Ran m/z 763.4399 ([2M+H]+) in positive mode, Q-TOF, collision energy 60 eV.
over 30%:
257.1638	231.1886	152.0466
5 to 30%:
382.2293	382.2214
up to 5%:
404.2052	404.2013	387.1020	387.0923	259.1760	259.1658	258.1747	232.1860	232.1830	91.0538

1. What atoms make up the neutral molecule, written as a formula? C21H27N5O2
2. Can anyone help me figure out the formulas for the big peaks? 257.1638 C16H21N2O+; 152.0466 C6H6N3O2+
3. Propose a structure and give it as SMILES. COc1nccc(NC(=O)N2CCC3(CCN(Cc4ccccc4)CC3)C2)n1
